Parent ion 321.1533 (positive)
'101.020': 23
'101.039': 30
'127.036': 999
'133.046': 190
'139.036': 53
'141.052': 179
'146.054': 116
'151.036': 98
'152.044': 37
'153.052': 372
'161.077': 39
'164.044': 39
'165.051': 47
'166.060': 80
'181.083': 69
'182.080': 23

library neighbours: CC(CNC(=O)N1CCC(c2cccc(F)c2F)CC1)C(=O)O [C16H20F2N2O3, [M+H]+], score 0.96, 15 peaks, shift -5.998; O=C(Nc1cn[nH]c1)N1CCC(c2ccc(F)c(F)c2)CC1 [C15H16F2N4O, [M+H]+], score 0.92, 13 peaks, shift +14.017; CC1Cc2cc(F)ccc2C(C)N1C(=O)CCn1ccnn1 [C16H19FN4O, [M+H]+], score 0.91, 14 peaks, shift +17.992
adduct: [M+H]+
neutral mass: 320.1449
candidate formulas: C11H16N10O2 (+0.8 ppm), C16H18F2N4O (+3.6 ppm), C10H20N6O6 (+5.0 ppm), C9H15F3N10 (+8.4 ppm), C11H21FN6O2S (+9.2 ppm); 34 CHNOPSFCl formulas within 10 ppm
formula: C16H18F2N4O
smiles: O=C(CCn1ccnn1)N1CCC(c2cccc(F)c2F)CC1
instrument: Bruker timsTOF Pro 2
collision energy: 60 eV
ccs: 172.1
